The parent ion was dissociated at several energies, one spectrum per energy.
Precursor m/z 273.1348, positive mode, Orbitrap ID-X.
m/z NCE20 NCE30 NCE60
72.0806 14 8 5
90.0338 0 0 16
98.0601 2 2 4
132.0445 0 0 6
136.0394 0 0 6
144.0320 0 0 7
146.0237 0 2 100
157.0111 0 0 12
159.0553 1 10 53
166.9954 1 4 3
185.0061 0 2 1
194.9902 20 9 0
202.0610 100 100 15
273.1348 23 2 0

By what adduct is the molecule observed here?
[M+H]+
Fragment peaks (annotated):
202.0610 C10H8N3O2+; 159.0553 C9H7N2O+; 90.0338 C6H4N+; 72.0806 C4H10N+
Which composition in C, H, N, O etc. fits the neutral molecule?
C14H16N4O2
Identify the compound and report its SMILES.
Cc1nnc(-c2ccc(NC(=O)N3CCCC3)cc2)o1
